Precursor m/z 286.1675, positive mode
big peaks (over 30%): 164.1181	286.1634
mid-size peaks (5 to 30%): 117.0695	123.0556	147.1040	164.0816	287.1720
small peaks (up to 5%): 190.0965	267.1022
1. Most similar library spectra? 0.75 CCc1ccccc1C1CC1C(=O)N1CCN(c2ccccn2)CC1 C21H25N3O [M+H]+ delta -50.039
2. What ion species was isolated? [M+H-H2O]+
3. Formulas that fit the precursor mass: C12H22FN5O3 (+0.4 ppm), C15H21N5O2 (+4.2 ppm), C15H29NOS2 (+5.7 ppm), C10H22ClN9 (+7.0 ppm), C14H25NO6 (+8.6 ppm); 16 CHNOPSFCl formulas within 10 ppm
4. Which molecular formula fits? C15H21N5O2
5. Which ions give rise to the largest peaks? 190.0965 C10H12N3O+; 164.1181 C9H14N3+; 164.0816 C8H10N3O+; 123.0556 C6H7N2O+
6. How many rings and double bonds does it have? 8
7. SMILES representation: CCc1nc(C(=O)NC2CCOC2c2cnn(C)c2C)c[nH]1
8. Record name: N-[(2R,3S)-2-(1,5-dimethyl-1H-pyrazol-4-yl)oxolan-3-yl]-2-ethyl-1H-imidazole-4-carboxamide
9. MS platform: Bruker timsTOF Pro 2
10. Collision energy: 20 eV
11. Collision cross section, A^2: 167.0
